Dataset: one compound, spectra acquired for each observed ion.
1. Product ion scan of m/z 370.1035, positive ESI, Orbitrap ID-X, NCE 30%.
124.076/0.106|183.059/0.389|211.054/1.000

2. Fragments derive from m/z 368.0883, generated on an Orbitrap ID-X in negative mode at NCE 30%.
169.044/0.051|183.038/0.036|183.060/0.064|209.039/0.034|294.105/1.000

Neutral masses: 369.0962 from 370.1035 as [M+H]+, 369.0956 from 368.0883 as [M-H]-.
What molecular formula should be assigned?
C16H17F2N3O3S
Key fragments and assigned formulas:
from the [M-H]- precursor, 209.039 C9H9N2O2S-, 183.060 C8H11N2OS-, 169.044 C7H9N2OS-
Identity:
MMP-9-IN-1
Candidate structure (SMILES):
CCCc1cc(=O)[nH]c(SCC(=O)Nc2ccc(OC(F)F)cc2)n1
